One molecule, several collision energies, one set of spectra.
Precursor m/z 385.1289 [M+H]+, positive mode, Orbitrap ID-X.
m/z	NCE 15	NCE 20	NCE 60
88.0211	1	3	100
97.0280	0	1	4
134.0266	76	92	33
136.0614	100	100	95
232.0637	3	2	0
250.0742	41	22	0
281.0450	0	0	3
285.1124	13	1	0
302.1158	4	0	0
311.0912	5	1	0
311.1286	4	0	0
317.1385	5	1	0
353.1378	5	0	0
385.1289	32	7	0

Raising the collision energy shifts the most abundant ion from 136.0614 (C5H6N5+) to 88.0211 (C3H6NS+).
Peak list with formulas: 250.0742 C9H16NO5S+; 136.0614 C5H6N5+; 134.0266 C4H8NO2S+; 88.0211 C3H6NS+. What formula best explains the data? C14H20N6O5S. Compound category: Nucleosides, nucleotides, and analogues > 5-deoxyribonucleosides > 5-deoxy-5-thionucleosides. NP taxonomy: Carbohydrates > Nucleosides > Purine nucleos(t)ides. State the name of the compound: S-adenosylhomocysteine. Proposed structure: Nc1ncnc2c1ncn2C1OC(CSCCC(N)C(=O)O)C(O)C1O.
